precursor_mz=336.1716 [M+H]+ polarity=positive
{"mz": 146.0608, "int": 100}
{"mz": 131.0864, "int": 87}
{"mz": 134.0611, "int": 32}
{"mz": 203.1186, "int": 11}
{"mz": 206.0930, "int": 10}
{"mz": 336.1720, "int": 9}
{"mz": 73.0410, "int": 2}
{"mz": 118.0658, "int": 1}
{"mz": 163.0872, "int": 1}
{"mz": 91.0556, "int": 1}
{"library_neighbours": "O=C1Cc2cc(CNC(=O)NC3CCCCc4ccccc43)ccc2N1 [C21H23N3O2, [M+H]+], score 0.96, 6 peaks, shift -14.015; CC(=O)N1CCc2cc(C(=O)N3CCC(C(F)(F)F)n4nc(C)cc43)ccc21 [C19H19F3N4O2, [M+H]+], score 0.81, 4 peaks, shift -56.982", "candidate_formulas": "C15H24F3N3S (+0.1 ppm), C12H23ClFN7O (+2.0 ppm), C20H21N3O2 (+2.8 ppm), C15H22ClN7 (+5.4 ppm), C17H25N3O2S (-7.2 ppm); 36 CHNOPSFCl formulas within 10 ppm", "formula": "C20H21N3O2", "fragments": "206.0930 C10H12N3O2+; 203.1186 C12H15N2O+; 146.0608 C9H8NO+; 134.0611 C8H8NO+; 131.0864 C10H11+", "rdbe": "12", "smiles": "O=C1Cc2cc(CNC(=O)NC3CCCc4ccccc43)ccc2N1", "name": "3-[(2-oxo-2,3-dihydro-1H-indol-5-yl)methyl]-1-[(1R)-1,2,3,4-tetrahydronaphthalen-1-yl]urea", "instrument": "Bruker timsTOF Pro 2", "collision_energy": "20 eV", "ccs": "182.9"}
